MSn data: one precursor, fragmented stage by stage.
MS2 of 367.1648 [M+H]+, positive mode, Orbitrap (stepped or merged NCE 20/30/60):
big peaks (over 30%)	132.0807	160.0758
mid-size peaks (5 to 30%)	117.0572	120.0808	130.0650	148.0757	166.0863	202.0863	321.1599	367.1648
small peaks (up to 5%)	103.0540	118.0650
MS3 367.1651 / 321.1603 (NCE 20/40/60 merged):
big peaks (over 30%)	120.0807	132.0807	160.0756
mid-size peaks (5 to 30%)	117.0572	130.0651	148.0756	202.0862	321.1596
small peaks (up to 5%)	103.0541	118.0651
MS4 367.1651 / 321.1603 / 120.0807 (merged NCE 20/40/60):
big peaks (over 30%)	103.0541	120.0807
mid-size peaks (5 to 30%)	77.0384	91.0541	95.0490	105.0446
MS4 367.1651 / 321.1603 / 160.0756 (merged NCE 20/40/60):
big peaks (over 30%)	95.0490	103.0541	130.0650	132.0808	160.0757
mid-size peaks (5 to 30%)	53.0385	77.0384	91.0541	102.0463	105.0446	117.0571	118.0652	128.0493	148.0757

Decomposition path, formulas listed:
C21H23N2O4+, minus CH2O2 gives C20H21N2O2+, minus C12H11NO2 gives C8H10N+
C21H23N2O4+, minus CH2O2 gives C20H21N2O2+, minus C10H11NO gives C10H10NO+
1. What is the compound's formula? C21H22N2O4
2. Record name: EiM08-13459
3. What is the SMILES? COc1cccc2ccn(CCC(=O)NC(Cc3ccccc3)C(=O)O)c12
